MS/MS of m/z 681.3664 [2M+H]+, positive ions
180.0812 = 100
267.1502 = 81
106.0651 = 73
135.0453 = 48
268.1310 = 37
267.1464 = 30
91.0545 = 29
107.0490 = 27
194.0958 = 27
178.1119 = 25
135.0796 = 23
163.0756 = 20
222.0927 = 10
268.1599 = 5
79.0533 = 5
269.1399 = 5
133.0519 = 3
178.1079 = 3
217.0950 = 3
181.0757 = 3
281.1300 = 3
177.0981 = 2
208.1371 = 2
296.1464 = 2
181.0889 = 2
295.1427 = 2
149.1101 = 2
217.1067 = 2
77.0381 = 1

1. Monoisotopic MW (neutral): 340.1787
2. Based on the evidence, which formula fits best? C20H24N2O3
3. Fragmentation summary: 267.1502 C17H19N2O+, 180.0812 C13H10N+, 106.0651 C7H8N+
4. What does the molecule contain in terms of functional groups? ester; amide; aniline nitrogen; benzene ring
5. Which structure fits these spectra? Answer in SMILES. CCOC(=O)C(Nc1ccc(CC(=O)N(C)C)cc1)c1ccccc1
6. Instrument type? Bruker timsTOF Pro 2
7. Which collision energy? 60 eV
8. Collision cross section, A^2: 264.4
